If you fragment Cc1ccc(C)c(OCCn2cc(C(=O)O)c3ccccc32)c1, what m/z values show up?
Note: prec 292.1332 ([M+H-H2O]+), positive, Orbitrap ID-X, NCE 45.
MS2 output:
- abundant (>30%): 143.0365
- less abundant (5-30%): 105.0698; 143.0728
- low abundance (<5%): 121.1010; 149.0962; 170.0604; 171.0678
